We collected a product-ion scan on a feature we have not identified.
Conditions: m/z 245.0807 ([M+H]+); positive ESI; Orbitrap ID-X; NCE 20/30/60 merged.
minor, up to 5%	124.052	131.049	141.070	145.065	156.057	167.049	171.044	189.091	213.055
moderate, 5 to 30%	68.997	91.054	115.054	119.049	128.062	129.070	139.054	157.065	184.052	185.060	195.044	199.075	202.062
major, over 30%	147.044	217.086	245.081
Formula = C14H12O4
Groups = phenol, methoxy, benzene ring
Name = 6-[2-(4-Hydroxyphenyl)ethenyl]-4-methoxypyran-2-one
Smiles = COc1cc(C=Cc2ccc(O)cc2)oc(=O)c1
Main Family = Zingiberaceae
